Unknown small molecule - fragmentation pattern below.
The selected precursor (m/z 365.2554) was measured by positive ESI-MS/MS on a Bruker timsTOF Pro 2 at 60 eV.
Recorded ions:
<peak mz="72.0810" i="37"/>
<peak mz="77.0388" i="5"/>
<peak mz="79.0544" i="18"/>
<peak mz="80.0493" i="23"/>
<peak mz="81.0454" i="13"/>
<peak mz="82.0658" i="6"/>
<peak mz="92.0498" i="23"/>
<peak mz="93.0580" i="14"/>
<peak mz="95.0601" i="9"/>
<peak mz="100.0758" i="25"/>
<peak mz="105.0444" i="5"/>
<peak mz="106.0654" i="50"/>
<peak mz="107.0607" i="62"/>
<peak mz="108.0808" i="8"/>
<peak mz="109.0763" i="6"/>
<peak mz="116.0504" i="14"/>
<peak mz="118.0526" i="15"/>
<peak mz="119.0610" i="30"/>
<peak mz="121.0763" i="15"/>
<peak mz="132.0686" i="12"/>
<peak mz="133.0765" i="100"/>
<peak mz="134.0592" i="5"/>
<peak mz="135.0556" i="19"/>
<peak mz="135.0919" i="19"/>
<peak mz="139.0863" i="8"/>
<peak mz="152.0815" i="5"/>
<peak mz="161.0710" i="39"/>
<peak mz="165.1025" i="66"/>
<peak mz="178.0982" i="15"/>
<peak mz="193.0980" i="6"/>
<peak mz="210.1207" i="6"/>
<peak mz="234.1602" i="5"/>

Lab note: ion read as [M+H]+, so M = 365.2554 - 1.0073 = 364.2481 Da.
Mass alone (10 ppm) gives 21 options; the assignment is C19H32N4O3, error +1.9 ppm, RDBE 6.
Given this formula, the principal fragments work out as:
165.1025 C9H13N2O+, loss of C10H20N2O2
161.0710 C9H9N2O+, loss of C10H24N2O2
133.0765 C8H9N2+, loss of C11H24N2O3
119.0610 C7H7N2+, loss of C12H26N2O3
107.0607 C6H7N2+, loss of C13H26N2O3
106.0654 C7H8N+, loss of C12H25N3O3
100.0758 C5H10NO+, loss of C14H23N3O2
92.0498 C6H6N+, loss of C13H27N3O3
72.0810 C4H10N+, loss of C15H23N3O3
Explained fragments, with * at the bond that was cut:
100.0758 *CNC1CCOC1
72.0810 *N(*)C(C)(C)C
The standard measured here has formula C19H32N4O3 and structure COCCn1cc(C2C(CNC3CCOC3)CC(=O)N2C(C)(C)C)cn1.
